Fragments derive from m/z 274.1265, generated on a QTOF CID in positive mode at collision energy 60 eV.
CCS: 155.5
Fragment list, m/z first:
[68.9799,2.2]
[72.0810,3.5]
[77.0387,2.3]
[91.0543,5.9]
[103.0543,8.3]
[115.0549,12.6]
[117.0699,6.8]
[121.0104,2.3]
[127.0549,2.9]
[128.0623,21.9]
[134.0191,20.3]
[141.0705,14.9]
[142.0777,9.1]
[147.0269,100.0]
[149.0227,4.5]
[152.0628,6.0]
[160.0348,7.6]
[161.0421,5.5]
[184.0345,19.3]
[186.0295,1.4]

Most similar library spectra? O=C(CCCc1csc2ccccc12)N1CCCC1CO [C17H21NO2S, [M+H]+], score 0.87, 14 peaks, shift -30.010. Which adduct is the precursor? [M+H-H2O]+. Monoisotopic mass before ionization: 291.1293. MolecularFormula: C16H21NO2S. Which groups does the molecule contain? amide, alcohol, benzene ring, thiophene. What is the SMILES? CC(C)(O)CNC(=O)CCCc1csc2ccccc12. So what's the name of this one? 4-(1-benzothiophen-3-yl)-N-(2-hydroxy-2-methylpropyl)butanamide.
